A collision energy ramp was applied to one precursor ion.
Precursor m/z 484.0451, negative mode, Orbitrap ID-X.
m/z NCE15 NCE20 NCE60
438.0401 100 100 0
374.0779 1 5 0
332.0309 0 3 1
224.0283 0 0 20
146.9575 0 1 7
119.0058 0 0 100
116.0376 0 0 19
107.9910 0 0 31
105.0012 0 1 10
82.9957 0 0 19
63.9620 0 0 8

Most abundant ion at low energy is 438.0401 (C18H14F2N3O4S2-); at high energy it is 119.0058 (C3HF2N2O-).
State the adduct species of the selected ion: [M+HCOO]-
Main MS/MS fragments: 438.0401 C18H14F2N3O4S2-, 119.0058 C3HF2N2O-, 116.0376 C7H4N2-, 107.9910 C5H2NS-, 105.0012 C3H5O2S-, 82.9957 C4H3S-
What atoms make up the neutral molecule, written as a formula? C18H15F2N3O4S2
Can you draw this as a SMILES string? CC1CC(NC(=O)c2ccc(-c3noc(C(F)F)n3)cc2)c2ccsc2S1(=O)=O
